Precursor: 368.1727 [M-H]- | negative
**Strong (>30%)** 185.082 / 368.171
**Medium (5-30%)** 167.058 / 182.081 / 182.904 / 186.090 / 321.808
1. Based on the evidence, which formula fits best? C19H23N5O3
2. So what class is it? Diazanaphthalenes / Benzodiazines
3. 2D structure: c1cc2nc(N)nc(N)c2c(C)c1CNc1cc(OC)c(OC)c(OC)c1
4. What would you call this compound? trimetrexate
5. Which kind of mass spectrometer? Orbitrap ID-X
6. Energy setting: 20% (normalized)
